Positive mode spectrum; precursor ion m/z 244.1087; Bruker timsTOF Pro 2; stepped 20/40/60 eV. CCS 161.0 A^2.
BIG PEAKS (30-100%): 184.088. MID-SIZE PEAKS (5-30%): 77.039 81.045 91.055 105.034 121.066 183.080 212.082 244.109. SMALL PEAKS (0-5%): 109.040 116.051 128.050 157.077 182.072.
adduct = [M+H]+
neutral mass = 243.1008
neutral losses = CH4O (methanol) to 212.082
diagnostic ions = 91.055 = benzyl/tropylium, 77.039 = phenyl
formula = C13H13N3O2
rdbe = 9
groups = amide, methoxy, benzene ring
smiles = COC(C(=O)Nc1cnccn1)c1ccccc1
